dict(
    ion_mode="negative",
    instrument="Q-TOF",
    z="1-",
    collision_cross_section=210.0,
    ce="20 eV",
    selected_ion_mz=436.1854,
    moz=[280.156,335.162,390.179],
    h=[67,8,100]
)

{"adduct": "[M+HCOO]-", "neutral_mass": "391.1869", "formula": "C19H21N9O", "rdbe": "14", "groups": "amide; pyridine; piperazine; pyrimidine", "smiles": "O=C(Cn1cnnn1)N1CCN(c2nc(-c3cccnc3)nc3c2CCC3)CC1"}
